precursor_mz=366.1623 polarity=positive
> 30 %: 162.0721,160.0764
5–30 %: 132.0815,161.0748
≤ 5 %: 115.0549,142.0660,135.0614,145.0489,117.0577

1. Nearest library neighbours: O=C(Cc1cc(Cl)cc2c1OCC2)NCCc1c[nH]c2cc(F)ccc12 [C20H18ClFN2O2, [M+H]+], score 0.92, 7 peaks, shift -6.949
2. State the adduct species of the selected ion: [M+H]+
3. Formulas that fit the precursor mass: C10H25F2N5O5S (+1.6 ppm), C21H20FN3O2 (+2.9 ppm), C14H28N3O4PS (+3.3 ppm), C14H17F2N9O (+7.2 ppm); 68 CHNOPSFCl formulas within 10 ppm
4. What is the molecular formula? C21H20FN3O2
5. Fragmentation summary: 162.0721 C10H9FN+
6. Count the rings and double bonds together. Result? 13
7. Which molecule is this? N-[2-(5-fluoro-1H-indol-3-yl)ethyl]-1-methyl-2-oxo-1,2,3,4-tetrahydroquinoline-4-carboxamide
8. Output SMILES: CN1C(=O)CC(C(=O)NCCc2c[nH]c3ccc(F)cc23)c2ccccc21
9. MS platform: Bruker timsTOF Pro 2
10. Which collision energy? 40 eV
11. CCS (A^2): 178.5
